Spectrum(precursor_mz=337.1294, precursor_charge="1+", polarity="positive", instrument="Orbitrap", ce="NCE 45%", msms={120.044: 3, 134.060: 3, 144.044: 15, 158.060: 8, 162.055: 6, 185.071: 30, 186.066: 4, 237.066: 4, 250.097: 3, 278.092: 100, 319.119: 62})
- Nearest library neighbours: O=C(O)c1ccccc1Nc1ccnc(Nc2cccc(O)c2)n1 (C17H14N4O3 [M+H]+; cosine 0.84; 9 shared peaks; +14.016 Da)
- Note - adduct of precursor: [M+H]+
- Neutral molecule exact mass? 336.1222
- What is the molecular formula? C18H16N4O3
- What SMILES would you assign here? N(c1cccc(O)c1)c1nc(C)cc(Nc2ccccc2C(=O)O)n1
